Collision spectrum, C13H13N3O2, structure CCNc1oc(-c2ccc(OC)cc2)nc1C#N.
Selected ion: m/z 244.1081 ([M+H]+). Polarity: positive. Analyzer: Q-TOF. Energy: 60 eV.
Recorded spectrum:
77.039 100
92.026 73
135.044 13
107.050 12
134.060 5
63.023 4
79.055 4
91.042 4
CCS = 158.5
